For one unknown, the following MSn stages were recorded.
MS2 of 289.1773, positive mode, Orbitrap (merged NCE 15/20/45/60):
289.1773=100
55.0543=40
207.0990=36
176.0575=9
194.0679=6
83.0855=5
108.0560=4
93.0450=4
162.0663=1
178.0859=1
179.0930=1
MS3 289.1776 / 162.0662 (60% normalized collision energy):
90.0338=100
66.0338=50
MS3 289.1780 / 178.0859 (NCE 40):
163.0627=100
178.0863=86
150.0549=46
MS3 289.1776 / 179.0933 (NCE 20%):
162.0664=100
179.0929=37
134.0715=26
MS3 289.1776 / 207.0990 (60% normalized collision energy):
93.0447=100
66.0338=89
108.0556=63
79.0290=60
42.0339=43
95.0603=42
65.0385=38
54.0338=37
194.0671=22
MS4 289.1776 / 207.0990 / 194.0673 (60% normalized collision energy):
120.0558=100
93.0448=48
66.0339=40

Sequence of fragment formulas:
C14H21N6O+, minus C6H10 gives C8H11N6O+
- Which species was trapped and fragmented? [M+H]+
- Neutral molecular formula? C14H20N6O
- Structure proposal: n1ccc(-c2n[nH]nc2C(=O)N(C)C2CC(C)(C)C2)n1C
